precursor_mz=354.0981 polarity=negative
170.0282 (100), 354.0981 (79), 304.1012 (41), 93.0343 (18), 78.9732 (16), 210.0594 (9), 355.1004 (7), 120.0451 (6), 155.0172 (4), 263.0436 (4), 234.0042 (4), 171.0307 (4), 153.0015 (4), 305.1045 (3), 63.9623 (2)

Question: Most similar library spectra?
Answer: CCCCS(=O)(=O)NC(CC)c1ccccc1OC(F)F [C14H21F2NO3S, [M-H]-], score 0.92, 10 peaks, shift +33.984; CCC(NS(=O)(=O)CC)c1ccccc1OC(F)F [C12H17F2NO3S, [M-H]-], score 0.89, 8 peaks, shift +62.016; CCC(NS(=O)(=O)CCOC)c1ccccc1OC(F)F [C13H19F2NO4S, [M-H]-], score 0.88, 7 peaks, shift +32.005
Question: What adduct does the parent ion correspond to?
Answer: [M-H]-
Question: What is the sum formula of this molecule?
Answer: C17H19F2NO3S
Question: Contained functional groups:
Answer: sulfonamide; benzene ring
Question: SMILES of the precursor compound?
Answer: CCC(NS(=O)(=O)Cc1ccccc1)c1ccccc1OC(F)F
Question: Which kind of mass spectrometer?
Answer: Bruker timsTOF Pro 2
Question: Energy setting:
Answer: 20/40/60 eV combined
Question: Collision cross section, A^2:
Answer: 173.4
